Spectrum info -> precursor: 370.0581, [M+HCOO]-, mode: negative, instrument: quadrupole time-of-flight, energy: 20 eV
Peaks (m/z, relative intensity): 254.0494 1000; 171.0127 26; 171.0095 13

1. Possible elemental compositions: C12H14F3NO4S (+1.0 ppm), C10H17ClN3O5P (+1.4 ppm), C9H12F5NO6 (+4.4 ppm); 75 CHNOPSFCl formulas within 10 ppm
2. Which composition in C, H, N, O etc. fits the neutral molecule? C12H14F3NO4S
3. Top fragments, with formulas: 254.0494 C11H12NO4S-
4. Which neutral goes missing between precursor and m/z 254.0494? C2H3F3O2
5. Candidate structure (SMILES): COc1ccc(S(=O)(=O)N2CCC(O)(C(F)(F)F)C2)cc1
